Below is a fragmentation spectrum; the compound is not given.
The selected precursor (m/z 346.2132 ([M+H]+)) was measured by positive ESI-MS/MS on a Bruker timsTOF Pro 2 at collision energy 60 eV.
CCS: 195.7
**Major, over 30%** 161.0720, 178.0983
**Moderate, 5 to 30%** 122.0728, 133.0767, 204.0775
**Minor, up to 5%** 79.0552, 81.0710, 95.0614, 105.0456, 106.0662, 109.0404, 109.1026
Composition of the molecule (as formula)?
C19H27N3O3
Identify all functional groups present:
amide, lactam, pyridine
Best-matching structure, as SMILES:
CC(C)C1CC(CC(=O)Nc2ccc(N3CCCC3=O)cn2)CCO1
